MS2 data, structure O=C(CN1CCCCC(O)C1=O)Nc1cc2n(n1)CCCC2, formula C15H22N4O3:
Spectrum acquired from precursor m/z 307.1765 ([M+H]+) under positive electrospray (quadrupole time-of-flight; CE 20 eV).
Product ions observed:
>30%:
142.087 [C7H12NO2+], 170.082 [C8H12NO3+]
5-30%:
114.092 [C6H12NO+], 138.103 [C7H12N3+], 289.167 [C15H21N4O2+], 307.177 [C15H23N4O3+]
